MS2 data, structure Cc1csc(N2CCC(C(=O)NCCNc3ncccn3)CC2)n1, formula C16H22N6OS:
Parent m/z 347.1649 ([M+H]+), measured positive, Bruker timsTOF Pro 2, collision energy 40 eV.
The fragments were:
mz = [96.056, 112.076, 115.033, 122.072, 127.033, 138.092, 153.049, 165.049, 179.064, 180.072, 181.080, 191.064, 208.091, 209.075, 252.117, 347.166]
rel_int = [0.022, 0.030, 0.021, 0.294, 1.000, 0.089, 0.190, 0.023, 0.033, 0.082, 0.869, 0.096, 0.048, 0.575, 0.162, 0.061]
